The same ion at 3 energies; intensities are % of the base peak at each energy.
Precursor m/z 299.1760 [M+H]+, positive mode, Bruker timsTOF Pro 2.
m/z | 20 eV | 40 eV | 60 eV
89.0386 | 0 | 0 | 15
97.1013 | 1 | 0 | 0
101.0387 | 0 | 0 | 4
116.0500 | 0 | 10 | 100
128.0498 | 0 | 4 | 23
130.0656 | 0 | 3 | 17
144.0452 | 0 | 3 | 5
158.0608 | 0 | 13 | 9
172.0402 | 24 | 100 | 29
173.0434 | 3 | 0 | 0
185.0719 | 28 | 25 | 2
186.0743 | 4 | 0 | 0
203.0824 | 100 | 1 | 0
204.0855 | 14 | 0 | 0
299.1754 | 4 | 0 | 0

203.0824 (C11H11N2O2+) is most intense at low collision energy but is overtaken by 116.0500 (C8H6N+) at high collision energy.
fragments	203.0824 C11H11N2O2+; 185.0719 C11H9N2O+; 172.0402 C10H6NO2+; 130.0656 C9H8N+; 128.0498 C9H6N+; 116.0500 C8H6N+
formula	C18H22N2O2
smiles	CN(C(=O)c1cc2ccccc2[nH]c1=O)C1CCCCCC1
